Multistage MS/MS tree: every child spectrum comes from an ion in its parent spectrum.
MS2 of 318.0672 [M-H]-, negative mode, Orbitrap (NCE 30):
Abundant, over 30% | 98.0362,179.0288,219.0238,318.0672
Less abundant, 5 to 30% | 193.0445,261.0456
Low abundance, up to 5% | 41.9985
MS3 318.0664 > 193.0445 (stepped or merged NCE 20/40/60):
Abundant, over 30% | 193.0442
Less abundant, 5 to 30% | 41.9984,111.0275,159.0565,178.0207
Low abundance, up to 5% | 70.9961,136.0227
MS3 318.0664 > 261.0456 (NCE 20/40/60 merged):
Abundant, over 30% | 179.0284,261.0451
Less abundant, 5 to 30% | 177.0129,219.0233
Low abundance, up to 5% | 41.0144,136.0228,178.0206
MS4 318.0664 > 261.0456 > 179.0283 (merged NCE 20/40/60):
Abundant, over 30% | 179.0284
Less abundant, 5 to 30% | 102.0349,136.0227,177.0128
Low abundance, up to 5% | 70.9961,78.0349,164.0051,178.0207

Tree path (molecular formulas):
C13H12N5O3S- -(C4H3N3O2)-> C9H9N2OS-
{"formula": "C13H13N5O3S", "smiles": "Cc1noc(NC(=O)Cn2cnc3sc(C)c(C)c3c2=O)n1", "name": "2-{5,6-dimethyl-4-oxo-3H,4H-thieno[2,3-d]pyrimidin-3-yl}-N-(3-methyl-1,2,4-oxadiazol-5-yl)acetamide"}
